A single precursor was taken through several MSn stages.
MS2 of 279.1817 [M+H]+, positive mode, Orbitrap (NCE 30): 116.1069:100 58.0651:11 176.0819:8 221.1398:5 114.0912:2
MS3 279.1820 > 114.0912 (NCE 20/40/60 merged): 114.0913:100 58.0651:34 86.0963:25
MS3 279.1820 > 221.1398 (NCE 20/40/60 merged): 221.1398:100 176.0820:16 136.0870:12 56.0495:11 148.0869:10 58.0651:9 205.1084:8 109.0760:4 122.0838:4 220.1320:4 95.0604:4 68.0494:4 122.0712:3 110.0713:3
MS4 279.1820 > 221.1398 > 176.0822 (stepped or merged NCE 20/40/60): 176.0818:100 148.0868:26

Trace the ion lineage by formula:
C14H23N4O2+ -(C8H11N3O)-> C6H12NO+
C14H23N4O2+ -(C3H6O)-> C11H17N4O+ -(C2H7N)-> C9H10N3O+
- Give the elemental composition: C14H22N4O2
- What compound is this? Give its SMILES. CCN(Cc1cc(-c2cnn(C)c2C)no1)C(C)CO
